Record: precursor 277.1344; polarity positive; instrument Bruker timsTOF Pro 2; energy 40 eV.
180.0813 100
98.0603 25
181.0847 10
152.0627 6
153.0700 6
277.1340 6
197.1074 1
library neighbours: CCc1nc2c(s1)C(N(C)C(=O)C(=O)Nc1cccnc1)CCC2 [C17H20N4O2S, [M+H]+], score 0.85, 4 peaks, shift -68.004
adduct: [M+H]+
formula: C18H16N2O
fragments: 153.0700 C12H9+, 152.0627 C12H8+
groups: benzene ring, pyrimidine
smiles: CCc1cc(=O)[nH]c(-c2ccc(-c3ccccc3)cc2)n1
